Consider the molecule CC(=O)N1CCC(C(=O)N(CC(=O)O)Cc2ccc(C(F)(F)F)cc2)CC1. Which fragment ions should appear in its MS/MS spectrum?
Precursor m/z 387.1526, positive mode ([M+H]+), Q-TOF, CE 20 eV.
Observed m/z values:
mz | 387.153 | 112.076 | 154.087 | 369.143 | 126.092 | 367.147 | 234.075 | 84.081
Relative | 1.000 | 0.655 | 0.591 | 0.129 | 0.120 | 0.113 | 0.097 | 0.046
ann | C18H22F3N2O4+ | C6H10NO+ | - | C18H20F3N2O3+ | C7H12NO+ | C18H21F2N2O4+ | C10H11F3NO2+ | C5H10N+
CCS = 186.7
